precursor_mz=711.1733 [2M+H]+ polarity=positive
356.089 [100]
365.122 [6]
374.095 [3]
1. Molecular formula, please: C12H16F3N3O4S
2. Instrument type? Bruker timsTOF Pro 2
3. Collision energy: 20 eV
4. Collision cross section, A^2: 241.9
